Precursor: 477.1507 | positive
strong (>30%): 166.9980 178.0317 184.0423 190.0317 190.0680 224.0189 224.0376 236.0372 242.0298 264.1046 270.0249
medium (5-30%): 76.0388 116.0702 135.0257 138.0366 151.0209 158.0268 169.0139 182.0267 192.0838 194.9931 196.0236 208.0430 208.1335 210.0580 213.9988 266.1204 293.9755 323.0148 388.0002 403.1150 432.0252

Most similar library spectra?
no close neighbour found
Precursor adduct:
[M+H]+
Write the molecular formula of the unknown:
C23H28N2O5S2
Identify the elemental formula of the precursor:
C23H29N2O5S2+
Assign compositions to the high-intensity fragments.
270.0249 C11H12NO3S2+, 184.0423 C8H10NO2S+, 166.9980 C8H7S2+
Groups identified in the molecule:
carboxylic acid, ester, lactam, secondary amine, thioether, benzene ring, thiophene
Structural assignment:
CCOC(=O)C(CCc1ccccc1)NC1CSC(c2cccs2)CN(CC(=O)O)C1=O
Identify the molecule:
Temocapril
Instrument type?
Orbitrap ID-X
CE:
NCE 30%
